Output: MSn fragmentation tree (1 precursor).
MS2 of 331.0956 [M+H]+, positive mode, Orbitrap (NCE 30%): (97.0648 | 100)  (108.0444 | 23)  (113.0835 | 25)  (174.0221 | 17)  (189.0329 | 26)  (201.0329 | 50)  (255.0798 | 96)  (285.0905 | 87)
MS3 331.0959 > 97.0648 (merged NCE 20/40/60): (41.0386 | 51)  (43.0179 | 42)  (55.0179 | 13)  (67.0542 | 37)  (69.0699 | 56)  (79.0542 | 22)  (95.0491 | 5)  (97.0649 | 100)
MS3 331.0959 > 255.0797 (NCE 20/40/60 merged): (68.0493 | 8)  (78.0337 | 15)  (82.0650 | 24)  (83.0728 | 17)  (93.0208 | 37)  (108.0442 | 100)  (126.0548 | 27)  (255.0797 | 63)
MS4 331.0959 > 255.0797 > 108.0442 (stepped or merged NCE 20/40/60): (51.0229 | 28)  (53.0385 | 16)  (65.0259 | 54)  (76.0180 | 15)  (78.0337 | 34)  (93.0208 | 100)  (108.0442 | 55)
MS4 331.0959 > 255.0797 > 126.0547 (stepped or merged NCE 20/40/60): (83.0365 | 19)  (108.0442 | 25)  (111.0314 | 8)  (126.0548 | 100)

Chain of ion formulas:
C13H19N2O6S+ -(C7H10N2O5S)-> C6H9O+
C13H19N2O6S+ -(C2H4O3)-> C11H15N2O3S+ -(C5H9NO2S)-> C6H6NO+
C13H19N2O6S+ -(C2H4O3)-> C11H15N2O3S+ -(C5H7NOS)-> C6H8NO2+
Suggest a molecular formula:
C13H18N2O6S
Tentative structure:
c1(S(=O)(=O)NCC2(C(=O)O)CCOCC2)cncc(OC)c1
